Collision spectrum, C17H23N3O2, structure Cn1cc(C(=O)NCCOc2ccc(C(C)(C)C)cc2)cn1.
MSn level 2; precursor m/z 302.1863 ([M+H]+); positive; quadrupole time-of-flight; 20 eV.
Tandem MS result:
strong (over 30%): 109.040 [C5H5N2O+], 152.082 [C7H10N3O+]
medium (5 to 30%): 246.124 [C13H16N3O2+], 302.187 [C17H24N3O2+]
CCS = 183.4
